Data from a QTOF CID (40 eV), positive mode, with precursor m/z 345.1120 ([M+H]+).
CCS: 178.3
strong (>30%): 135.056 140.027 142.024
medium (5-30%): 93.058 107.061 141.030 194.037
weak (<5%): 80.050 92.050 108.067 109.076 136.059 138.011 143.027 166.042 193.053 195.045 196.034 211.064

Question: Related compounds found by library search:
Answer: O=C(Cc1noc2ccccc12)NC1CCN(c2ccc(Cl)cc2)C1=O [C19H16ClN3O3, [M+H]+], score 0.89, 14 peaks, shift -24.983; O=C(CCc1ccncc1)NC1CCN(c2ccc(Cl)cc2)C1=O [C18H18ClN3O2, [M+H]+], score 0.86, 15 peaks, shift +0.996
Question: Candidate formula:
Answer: C17H17ClN4O2
Question: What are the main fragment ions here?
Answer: 194.037 C10H9ClNO+; 140.027 C7H7ClN+; 135.056 C7H7N2O+
Question: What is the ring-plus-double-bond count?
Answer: 11
Question: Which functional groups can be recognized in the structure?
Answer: lactam, urea, benzene ring, pyridine, aryl chloride
Question: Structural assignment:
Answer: c1cnccc1CNC(=O)NC1CCN(c2ccc(Cl)cc2)C1=O
